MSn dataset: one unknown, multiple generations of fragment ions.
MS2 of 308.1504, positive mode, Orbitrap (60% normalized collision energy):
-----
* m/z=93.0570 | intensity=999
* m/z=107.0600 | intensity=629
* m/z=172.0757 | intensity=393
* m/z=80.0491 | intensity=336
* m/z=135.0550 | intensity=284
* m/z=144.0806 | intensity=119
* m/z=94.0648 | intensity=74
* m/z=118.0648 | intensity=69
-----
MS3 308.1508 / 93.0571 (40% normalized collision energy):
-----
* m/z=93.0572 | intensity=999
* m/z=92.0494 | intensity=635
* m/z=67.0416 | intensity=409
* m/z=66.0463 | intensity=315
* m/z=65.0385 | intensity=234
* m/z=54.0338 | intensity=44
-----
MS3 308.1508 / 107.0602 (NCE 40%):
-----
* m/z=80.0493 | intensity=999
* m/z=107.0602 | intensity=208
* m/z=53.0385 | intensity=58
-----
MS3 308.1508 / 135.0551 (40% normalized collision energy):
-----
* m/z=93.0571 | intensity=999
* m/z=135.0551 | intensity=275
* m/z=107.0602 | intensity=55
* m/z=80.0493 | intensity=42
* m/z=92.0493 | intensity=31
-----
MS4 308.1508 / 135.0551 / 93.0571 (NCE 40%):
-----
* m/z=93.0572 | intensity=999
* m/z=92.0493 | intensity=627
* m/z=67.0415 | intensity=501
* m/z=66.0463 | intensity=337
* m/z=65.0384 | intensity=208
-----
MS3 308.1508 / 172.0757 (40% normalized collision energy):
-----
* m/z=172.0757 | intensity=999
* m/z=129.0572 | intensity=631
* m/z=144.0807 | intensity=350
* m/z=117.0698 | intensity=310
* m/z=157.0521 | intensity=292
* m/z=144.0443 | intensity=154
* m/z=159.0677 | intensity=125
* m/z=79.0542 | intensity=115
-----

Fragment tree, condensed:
C17H18N5O+, minus C11H11N4O gives C6H7N+
C17H18N5O+, minus C11H11N3O gives C6H7N2+
C17H18N5O+, minus C10H11N3 gives C7H7N2O+, minus CNO gives C6H7N+
1. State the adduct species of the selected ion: [M+H]+
2. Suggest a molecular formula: C17H17N5O
3. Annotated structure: CCc1ccc(-n2cc(C(=O)NCc3ccncc3)nn2)cc1
